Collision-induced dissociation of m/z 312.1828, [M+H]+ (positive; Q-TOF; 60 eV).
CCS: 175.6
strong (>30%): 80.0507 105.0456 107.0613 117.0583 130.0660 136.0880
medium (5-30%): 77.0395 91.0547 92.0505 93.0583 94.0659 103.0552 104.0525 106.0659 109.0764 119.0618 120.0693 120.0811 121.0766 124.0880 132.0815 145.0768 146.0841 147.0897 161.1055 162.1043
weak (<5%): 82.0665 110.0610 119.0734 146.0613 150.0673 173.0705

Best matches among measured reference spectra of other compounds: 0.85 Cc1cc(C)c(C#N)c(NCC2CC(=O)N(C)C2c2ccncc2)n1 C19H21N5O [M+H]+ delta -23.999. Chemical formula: C17H21N5O. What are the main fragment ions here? 136.0880 C7H10N3+; 130.0660 C9H8N+; 117.0583 C8H7N+; 107.0613 C6H7N2+; 80.0507 C5H6N+. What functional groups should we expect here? lactam; pyridine; pyrimidine. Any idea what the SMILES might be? Cc1cnc(NCC2CC(=O)N(C)C2c2ccncc2)nc1C.
